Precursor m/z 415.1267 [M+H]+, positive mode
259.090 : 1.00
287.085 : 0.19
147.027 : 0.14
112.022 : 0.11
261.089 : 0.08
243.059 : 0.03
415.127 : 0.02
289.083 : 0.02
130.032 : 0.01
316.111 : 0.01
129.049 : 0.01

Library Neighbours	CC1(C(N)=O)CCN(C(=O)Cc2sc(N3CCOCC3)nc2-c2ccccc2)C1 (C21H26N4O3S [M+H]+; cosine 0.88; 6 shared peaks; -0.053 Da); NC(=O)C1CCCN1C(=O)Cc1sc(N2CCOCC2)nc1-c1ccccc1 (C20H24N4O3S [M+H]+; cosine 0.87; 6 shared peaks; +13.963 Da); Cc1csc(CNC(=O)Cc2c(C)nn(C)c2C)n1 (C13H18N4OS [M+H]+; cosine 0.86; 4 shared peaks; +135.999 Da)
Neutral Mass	414.1184
Candidate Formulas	C24H21ClF2O2 (-0.9 ppm), C20H22N4O2S2 (+2.4 ppm), C15H24ClFN2O8 (-2.7 ppm); 226 CHNOPSFCl formulas within 10 ppm
Formula	C20H22N4O2S2
Rdbe	12
Smiles	Cc1cnc(CNC(=O)Cc2sc(N3CCOCC3)nc2-c2ccccc2)s1
Instrument	Bruker timsTOF Pro 2
Collision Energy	40 eV
Ccs	209.8
